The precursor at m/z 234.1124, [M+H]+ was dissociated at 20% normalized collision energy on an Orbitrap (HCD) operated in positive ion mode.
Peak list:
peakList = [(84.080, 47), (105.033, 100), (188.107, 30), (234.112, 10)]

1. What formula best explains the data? C13H15NO3
2. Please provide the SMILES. O=C(O)C1(C)CCCN1C(=O)c1ccccc1
